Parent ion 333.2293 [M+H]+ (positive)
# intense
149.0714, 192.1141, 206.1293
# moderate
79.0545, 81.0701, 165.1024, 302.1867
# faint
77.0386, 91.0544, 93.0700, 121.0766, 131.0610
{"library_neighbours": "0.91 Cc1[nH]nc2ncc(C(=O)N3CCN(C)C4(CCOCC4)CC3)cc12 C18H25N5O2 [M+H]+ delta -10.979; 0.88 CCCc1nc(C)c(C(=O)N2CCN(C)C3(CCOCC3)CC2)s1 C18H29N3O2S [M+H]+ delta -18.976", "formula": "C18H28N4O2", "neutral_losses": "CH5N (methylamine) to 302.1867", "smiles": "CC(C)c1ncncc1C(=O)N1CCN(C)C2(CCOCC2)CC1", "name": "7-methyl-10-[4-(propan-2-yl)pyrimidine-5-carbonyl]-3-oxa-7,10-diazaspiro[5.6]dodecane", "instrument": "Bruker timsTOF Pro 2", "collision_energy": "40 eV", "ccs": "179.8"}
